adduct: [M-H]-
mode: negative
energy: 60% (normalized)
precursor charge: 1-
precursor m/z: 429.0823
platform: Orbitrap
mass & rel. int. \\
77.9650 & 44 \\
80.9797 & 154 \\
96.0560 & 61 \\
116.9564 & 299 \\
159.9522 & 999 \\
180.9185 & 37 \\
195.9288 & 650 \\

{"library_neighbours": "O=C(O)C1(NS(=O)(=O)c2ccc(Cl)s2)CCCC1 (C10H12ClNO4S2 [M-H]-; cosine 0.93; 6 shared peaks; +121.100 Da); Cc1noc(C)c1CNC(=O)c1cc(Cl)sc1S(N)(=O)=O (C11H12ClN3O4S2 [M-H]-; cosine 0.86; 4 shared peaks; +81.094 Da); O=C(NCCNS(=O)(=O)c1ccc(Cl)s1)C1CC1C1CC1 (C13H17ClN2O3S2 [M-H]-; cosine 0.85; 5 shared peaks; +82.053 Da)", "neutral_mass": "430.0900", "formula": "C17H23ClN4O3S2", "fragments": "180.9185 C4H2ClO2S2-, 77.9650 NO2S-", "smiles": "O=C(Nc1cc(C)nn1C(C)C)C1CCN(S(=O)(=O)c2ccc(Cl)s2)CC1"}
